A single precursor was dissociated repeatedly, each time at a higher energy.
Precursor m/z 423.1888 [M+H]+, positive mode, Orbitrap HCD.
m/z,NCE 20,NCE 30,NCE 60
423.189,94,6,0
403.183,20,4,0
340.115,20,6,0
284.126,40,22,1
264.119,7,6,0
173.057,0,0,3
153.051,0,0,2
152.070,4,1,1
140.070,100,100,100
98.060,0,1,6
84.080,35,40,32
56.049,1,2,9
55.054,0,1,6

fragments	403.183 C22H25F2N2O3+; 284.126 C15H17F3NO+; 140.070 C7H10NO2+; 84.080 C5H10N+
formula	C22H25F3N2O3
smiles	Cc1cc(OC2CCN(C(=O)CCc3ccc(C(F)(F)F)cc3)CC2)cc(=O)n1C
